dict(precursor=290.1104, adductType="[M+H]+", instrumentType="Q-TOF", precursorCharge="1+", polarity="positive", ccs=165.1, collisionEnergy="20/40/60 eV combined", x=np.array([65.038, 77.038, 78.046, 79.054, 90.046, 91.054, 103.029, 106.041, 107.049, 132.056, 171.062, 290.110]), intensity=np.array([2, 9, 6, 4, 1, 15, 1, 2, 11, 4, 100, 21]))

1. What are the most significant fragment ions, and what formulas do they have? 171.062 C9H9F2O+, 107.049 C7H7O+, 91.054 C7H7+
2. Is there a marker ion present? 91.054 = benzyl/tropylium; 77.038 = phenyl
3. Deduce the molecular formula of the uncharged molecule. C15H13F2N3O
4. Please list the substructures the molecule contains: nitrile; benzene ring; pyridine
5. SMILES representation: N#Cc1ccnc(NCc2cccc(OCC(F)F)c2)c1
